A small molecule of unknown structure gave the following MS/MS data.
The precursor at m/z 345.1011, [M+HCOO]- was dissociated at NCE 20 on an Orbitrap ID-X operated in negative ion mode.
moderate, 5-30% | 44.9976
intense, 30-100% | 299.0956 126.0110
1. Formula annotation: C17H17ClN2O
2. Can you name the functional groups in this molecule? urea, benzene ring, aryl chloride
3. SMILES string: O=C(Nc1ccc(Cl)cc1)NC1CCCc2ccccc21
